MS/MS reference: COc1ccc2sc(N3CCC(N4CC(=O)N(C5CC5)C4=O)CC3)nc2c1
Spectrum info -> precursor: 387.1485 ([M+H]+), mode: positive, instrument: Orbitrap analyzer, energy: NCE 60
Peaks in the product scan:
247.0903 10 C13H15N2OS+
232.0669 3 C12H12N2OS+
219.0590 20 C11H11N2OS+
204.0354 2 C10H8N2OS+
193.0431 100 C9H9N2OS+
179.0817 5 C9H11N2O2+
178.0196 2 C8H6N2OS+
166.0322 7 C8H8NOS+
68.0493 6 C4H6N+
55.0541 2 C4H7+
